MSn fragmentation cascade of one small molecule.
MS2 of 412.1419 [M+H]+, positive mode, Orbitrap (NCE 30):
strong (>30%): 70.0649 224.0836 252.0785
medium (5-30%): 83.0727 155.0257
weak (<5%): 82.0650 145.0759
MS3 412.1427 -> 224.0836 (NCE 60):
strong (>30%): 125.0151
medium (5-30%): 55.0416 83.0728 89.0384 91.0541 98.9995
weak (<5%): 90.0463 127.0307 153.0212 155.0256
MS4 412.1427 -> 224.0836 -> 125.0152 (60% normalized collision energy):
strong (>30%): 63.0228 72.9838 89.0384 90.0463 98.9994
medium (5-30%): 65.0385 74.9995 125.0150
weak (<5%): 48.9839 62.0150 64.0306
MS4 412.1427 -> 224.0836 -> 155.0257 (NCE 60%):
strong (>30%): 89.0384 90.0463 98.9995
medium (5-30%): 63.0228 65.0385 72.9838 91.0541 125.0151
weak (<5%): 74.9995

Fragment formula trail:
C22H23ClN3O3+ -(C10H8N2O2)-> C12H15ClNO+ -(C5H9NO)-> C7H6Cl+
C22H23ClN3O3+ -(C10H8N2O2)-> C12H15ClNO+ -(C4H7N)-> C8H8ClO+
What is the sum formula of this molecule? C22H22ClN3O3. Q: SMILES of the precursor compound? Cc1cccc(-c2noc(C3CCCN3C(=O)COc3ccc(Cl)cc3C)n2)c1. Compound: 2-(4-CHLORO-2-METHYLPHENOXY)-1-{2-[3-(3-METHYLPHENYL)-1,2,4-OXADIAZOL-5-YL]PYRROLIDIN-1-YL}ETHAN-1-ONE.
